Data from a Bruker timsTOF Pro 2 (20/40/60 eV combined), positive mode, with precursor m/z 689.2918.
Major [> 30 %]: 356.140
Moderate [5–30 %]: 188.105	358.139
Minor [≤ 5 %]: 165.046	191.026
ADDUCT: [2M+Na]+
FORMULA: C17H23N3O2S
FRAGMENTS: 356.140 C17H23N3NaO2S+, 188.105 C10H15NNaO+
SMILES: c1(C)sc(CNC(=O)NCc2ccccc2OC(C)C)nc1C
